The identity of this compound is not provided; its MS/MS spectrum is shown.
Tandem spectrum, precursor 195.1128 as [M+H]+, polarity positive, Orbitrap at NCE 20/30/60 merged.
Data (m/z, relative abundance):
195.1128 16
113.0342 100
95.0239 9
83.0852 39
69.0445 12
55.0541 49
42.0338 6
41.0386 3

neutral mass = 194.1055
fragments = 113.0342 C4H5N2O2+; 95.0239 C4H3N2O+; 83.0852 C6H11+; 69.0445 C3H5N2+; 55.0541 C4H7+
formula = C10H14N2O2
rdbe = 5
groups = carboxylic acid; pyrazole
smiles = O=C(O)c1cnn(C2CCCCC2)c1
